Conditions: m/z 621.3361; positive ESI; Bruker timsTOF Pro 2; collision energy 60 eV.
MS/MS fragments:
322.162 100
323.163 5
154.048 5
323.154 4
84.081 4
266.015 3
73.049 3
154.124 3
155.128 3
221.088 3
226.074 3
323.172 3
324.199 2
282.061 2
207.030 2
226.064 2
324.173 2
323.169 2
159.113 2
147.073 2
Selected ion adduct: [2M+Na]+
Elemental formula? C15H25NO5
Composition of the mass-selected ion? C30H50N2NaO10+
SMILES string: CC(OC1CCCCCC1)C(=O)N1CCOC(C(=O)O)C1
